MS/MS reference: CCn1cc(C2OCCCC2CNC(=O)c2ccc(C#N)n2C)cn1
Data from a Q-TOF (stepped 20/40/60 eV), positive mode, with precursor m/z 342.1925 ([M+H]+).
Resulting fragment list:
81.0467:5 94.0663:5 109.0772:14 121.0777:5 133.0408:43 135.0928:6 149.1085:26 175.1241:6 181.1344:100 193.1348:52 342.1938:5
Collision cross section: 191.0
